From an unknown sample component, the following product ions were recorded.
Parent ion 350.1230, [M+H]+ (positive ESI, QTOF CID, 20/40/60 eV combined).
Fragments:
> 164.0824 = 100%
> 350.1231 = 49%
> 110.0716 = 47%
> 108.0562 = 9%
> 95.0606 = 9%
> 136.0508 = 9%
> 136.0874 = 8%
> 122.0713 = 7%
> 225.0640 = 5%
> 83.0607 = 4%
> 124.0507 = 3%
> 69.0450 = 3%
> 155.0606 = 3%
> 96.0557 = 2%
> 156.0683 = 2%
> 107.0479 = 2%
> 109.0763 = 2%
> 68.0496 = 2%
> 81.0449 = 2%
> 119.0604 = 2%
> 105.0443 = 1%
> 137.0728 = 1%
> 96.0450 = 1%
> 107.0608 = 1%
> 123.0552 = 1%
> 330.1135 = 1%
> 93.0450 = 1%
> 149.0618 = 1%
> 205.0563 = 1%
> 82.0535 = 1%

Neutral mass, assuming [M+H]+: 350.1230 - 1.0073 = 349.1157 Da.
Formula: C16H14F3N5O, +1.9 ppm, RDBE 11 (one of 77 candidates at 10 ppm).
My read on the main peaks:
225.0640 C11H8F3N2+, loss of C5H7N3O
164.0824 C8H10N3O+, loss of C8H5F3N2
136.0874 C7H10N3+, loss of C9H5F3N2O
136.0508 C6H6N3O+, loss of C10H9F3N2
122.0713 C6H8N3+, loss of C10H7F3N2O
110.0716 C5H8N3+, loss of C11H7F3N2O
108.0562 C5H6N3+, loss of C11H9F3N2O
95.0606 C5H7N2+, loss of C11H8F3N3O
83.0607 C4H7N2+, loss of C12H8F3N3O
Bond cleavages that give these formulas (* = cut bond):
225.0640 *CCC(*)Nc1ccc(C(F)(F)F)cc1C#N
164.0824 *C1CCN(c2cnn(C)c2)C1=O
136.0508 *CN(C(*)=O)c1cnn(C)c1
122.0713 *CCN(*)c1cnn(C)c1
This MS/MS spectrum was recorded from Cn1cc(N2CCC(Nc3ccc(C(F)(F)F)cc3C#N)C2=O)cn1, which has the formula C16H14F3N5O.
